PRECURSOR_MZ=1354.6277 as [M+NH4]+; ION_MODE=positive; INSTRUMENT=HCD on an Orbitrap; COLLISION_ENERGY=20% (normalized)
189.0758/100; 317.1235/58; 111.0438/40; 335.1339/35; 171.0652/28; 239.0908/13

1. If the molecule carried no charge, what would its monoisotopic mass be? 1336.5936
2. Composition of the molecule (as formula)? C62H96O31
3. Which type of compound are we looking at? Terpene glycosides
4. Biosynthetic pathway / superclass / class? Terpenoids / Triterpenoids
5. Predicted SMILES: C1(O)C(CO)OC(OC2C(O)C(C)OC(OC3C(OC(=O)C45CCC(C)(C)CC4C4=CCC6C7(C)CC(O)C(OC8OC(C(=O)O)C(O)C(O)C8O)C(C)(C(=O)O)C7CCC6(C)C4(C)CC5)OC(C)C(OC(C)=O)C3OC3OC(CO)C(O)C(O)C3O)C2O)C(O)C1O
6. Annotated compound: Herniariasaponin 3
